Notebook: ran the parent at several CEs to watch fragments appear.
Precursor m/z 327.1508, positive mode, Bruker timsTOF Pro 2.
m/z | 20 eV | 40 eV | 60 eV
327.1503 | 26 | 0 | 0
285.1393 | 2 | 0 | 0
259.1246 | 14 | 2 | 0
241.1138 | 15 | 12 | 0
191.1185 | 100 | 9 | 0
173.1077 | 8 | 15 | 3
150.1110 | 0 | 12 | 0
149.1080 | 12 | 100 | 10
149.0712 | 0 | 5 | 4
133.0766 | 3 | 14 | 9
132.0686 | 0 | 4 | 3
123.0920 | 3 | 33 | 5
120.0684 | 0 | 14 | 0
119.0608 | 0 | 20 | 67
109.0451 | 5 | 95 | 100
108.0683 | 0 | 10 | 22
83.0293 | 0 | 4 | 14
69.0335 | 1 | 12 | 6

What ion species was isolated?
[M+H]+
Based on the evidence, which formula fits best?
C19H19FN2O2
SMILES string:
CC1CC(=O)N(C)c2ccccc2N1C(=O)Cc1ccccc1F
